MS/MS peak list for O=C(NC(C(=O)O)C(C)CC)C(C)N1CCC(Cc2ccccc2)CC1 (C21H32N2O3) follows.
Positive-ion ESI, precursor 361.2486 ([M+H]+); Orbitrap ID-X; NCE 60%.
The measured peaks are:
56.0492 3
58.0648 16
84.0804 20
91.0539 22
110.0961 10
117.0696 5
145.1009 3
202.1590 100
